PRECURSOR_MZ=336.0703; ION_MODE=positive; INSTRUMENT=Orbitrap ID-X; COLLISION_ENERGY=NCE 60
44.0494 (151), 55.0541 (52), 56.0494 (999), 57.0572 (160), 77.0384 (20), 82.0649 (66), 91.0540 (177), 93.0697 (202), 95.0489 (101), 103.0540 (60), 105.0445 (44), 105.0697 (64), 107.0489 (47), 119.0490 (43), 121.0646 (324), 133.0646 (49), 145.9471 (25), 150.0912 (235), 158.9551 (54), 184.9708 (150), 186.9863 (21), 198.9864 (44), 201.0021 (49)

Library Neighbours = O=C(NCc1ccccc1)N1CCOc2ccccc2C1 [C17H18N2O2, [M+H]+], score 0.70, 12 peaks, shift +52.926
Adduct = [M+H]+
Neutral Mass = 335.0633
Formula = C15H18BrN3O
Smiles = c1cccc(OCCN2CC(Cn3cc(Br)cn3)C2)c1
Name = 4-bromo-1-{[1-(2-phenoxyethyl)azetidin-3-yl]methyl}-1H-pyrazole
